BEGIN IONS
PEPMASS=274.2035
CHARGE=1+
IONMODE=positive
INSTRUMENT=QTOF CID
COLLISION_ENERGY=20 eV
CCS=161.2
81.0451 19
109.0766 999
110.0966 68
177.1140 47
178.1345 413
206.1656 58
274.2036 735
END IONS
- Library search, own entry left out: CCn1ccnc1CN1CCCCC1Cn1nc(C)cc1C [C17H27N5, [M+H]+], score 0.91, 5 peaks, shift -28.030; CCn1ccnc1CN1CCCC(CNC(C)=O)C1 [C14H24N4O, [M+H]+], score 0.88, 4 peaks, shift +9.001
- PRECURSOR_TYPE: [M+H]+
- Which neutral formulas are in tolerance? C15H23N5 (+3.2 ppm), C14H28ClN3 (-3.5 ppm), C14H27NO4 (+8.1 ppm), C12H27N5S (-9.1 ppm); 5 CHNOPSFCl formulas within 10 ppm
- Elemental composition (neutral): C15H23N5
- What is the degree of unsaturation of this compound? 7
- What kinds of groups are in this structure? tertiary amine; piperidine; imidazole; pyrazole
- Assigned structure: CCn1ccnc1CN1CCCCC1Cn1cccn1
- Can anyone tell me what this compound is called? 1-[(1-ethyl-1H-imidazol-2-yl)methyl]-2-[(1H-pyrazol-1-yl)methyl]piperidine
